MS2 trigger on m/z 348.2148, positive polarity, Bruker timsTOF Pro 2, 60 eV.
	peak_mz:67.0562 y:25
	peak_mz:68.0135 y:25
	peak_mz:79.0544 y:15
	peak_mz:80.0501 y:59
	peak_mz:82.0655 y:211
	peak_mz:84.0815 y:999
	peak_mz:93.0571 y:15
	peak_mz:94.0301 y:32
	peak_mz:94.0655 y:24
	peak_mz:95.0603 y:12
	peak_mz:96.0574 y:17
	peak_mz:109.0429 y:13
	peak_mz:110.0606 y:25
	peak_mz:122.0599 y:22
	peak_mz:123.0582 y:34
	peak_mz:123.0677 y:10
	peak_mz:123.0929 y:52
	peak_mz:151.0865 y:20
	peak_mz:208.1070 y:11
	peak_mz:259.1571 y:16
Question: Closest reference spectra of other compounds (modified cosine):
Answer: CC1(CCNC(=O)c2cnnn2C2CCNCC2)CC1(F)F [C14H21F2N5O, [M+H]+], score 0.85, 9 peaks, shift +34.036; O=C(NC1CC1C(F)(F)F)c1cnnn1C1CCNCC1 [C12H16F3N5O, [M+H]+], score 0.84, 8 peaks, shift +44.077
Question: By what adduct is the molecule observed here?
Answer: [M+H]+
Question: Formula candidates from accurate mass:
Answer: C16H25N7O2 (+1.6 ppm), C13H26FN7O3 (-1.7 ppm), C24H26FN (+7.5 ppm), C14H24F3N7 (+8.6 ppm), C16H30FN3O2S (+9.4 ppm); 25 CHNOPSFCl formulas within 10 ppm
Question: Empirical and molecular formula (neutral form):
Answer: C16H25N7O2
Question: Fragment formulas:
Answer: 123.0929 C7H11N2+, 84.0815 C5H10N+, 82.0655 C5H8N+
Question: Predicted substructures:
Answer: amide, secondary amine, piperidine
Question: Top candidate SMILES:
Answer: CC(NC(=O)c1cn(C2CCNCC2)nn1)c1nc(C(C)(C)C)no1
